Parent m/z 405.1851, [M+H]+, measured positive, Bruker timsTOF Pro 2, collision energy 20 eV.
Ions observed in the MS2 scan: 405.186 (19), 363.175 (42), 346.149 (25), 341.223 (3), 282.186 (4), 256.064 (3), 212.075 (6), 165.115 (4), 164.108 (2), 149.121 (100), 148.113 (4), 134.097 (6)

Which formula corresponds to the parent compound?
C21H28N2O4S
Structure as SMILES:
CCc1cccc(CC)c1NS(=O)(=O)c1cc(CCNC(C)=O)ccc1OC
